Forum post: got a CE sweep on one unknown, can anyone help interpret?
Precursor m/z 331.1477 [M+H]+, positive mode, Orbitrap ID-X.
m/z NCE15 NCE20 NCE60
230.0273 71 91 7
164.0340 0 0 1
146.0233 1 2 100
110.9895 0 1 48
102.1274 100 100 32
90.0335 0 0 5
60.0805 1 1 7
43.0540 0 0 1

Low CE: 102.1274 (C6H16N+) most intense. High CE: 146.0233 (C8H4NO2+) most intense.
FRAGMENTS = 230.0273 C12H8NO2S+; 146.0233 C8H4NO2+; 110.9895 C5H3OS+; 102.1274 C6H16N+
FORMULA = C18H22N2O2S
SMILES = N(C(=O)c1cccs1)c1ccccc1C(=O)N(CCC)CCC
